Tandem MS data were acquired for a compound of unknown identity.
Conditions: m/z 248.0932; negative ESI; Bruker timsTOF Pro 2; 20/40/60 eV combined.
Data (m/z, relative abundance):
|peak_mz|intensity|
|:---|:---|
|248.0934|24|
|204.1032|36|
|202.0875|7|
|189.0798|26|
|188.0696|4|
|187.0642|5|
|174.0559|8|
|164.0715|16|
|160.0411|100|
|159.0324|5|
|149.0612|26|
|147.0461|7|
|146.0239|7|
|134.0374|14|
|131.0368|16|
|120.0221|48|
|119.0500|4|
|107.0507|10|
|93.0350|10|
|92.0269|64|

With [M-H]- as the ion type, we get M = 248.0932 + 1.0073 = 249.1005.
Filtering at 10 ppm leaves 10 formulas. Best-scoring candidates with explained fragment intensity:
C13H15NO4 +1.5 ppm, 99%
C10H16FNO5 -3.1 ppm, 41%
C8H16ClN5O2 +4.9 ppm, 95%
C7H16N5O3P +5.6 ppm, 96%
C11H12FN5O -8.5 ppm, 47%
Candidate C13H15NO4 preferred (+1.5 ppm, RDBE 7); candidates such as C7H16N5O3P achieve the same coverage only with more heteroatom kinds.
Product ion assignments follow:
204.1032 C12H14NO2-, loss of carbon dioxide (CO2)
189.0798 C11H11NO2-, loss of C2H3O2
160.0411 C9H6NO2-, loss of C4H8O2
120.0221 C7H4O2-, loss of C6H10NO2
92.0269 C6H4O-, loss of C7H10NO3
Structure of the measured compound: 2-[N-cyclopropyl-1-(4-methoxyphenyl)formamido]acetic acid, C13H15NO4, COc1ccc(C(=O)N(CC(=O)O)C2CC2)cc1.
